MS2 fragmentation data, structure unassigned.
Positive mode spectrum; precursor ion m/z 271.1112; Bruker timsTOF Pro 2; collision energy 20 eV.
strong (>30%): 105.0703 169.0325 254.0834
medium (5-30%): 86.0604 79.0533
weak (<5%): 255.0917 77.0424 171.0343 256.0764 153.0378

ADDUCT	[M+H]+
NEUTRAL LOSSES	H3N (ammonia) to 254.0834
FORMULA	C12H18N2O3S
NAME	4-(2,5-dimethylbenzenesulfonamido)butanamide
SMILES	O=S(=O)(NCCCC(N)=O)c1cc(C)ccc1C
